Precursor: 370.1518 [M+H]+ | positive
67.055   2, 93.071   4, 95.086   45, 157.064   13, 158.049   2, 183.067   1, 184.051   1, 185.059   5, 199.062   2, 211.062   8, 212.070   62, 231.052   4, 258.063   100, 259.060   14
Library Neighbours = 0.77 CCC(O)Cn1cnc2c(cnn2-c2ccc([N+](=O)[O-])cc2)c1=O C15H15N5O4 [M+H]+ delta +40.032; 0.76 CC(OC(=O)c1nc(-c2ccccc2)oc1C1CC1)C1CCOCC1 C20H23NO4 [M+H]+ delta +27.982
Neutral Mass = 369.1437
Formula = C18H19N5O4
Fragments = 258.063 C11H8N5O3+; 211.062 C11H7N4O+; 95.086 C7H11+; 93.071 C7H9+
Smiles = c1cccc(-n2ncc3c(=O)n(CC4(O)CCCCC4)cnc32)c1[N+](=O)[O-]
Instrument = Bruker timsTOF Pro 2
Collision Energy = 40 eV
Ccs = 184.4
